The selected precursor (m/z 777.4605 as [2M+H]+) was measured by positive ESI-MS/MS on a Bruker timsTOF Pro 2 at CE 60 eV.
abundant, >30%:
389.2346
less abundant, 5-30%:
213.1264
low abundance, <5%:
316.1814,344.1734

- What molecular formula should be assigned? C24H28N4O
- Proposed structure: CC(Nc1ccc(-c2cn3c(n2)CCCC3)cc1)c1ccc(C(=O)N(C)C)cc1
- Any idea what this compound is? 4-{1-[(4-{5H,6H,7H,8H-imidazo[1,2-a]pyridin-2-yl}phenyl)amino]ethyl}-N,N-dimethylbenzamide
